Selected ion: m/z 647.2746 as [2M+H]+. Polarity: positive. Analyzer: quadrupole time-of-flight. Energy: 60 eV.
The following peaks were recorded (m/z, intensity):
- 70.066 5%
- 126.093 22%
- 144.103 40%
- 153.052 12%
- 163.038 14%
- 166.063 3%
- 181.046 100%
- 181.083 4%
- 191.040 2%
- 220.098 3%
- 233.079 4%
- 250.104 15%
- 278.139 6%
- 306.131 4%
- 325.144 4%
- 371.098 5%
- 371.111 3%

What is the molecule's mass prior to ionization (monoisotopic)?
323.1333
Elemental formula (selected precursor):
C34H39F4N2O6+
What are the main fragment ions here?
250.104 C14H14F2NO+; 181.046 C10H7F2O+; 144.103 C7H14NO2+; 126.093 C7H12NO+; 70.066 C4H8N+
Ion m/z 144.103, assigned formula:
C7H14NO2+
Formula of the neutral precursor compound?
C17H19F2NO3
double_bond_equivalents:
8
Contained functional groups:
carboxylic acid; amide; benzene ring; aryl fluoride
Translate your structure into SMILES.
CC(CN(C(=O)C1CC1c1cccc(F)c1F)C1CC1)C(=O)O
